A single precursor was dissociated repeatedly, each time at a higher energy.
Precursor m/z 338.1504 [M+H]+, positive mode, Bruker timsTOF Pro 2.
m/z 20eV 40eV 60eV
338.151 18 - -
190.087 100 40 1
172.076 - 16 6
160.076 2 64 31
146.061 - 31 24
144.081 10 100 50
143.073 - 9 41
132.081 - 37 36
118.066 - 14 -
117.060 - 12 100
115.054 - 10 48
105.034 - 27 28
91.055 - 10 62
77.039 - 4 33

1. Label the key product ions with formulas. 190.087 C11H12NO2+; 172.076 C11H10NO+; 160.076 C10H10NO+; 146.061 C9H8NO+; 144.081 C10H10N+; 143.073 C10H9N+; 132.081 C9H10N+; 118.066 C8H8N+
2. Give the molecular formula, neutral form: C19H19N3O3
3. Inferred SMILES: Cc1nc2cc(NC(=O)c3ccccc3N3CCOCC3)ccc2o1
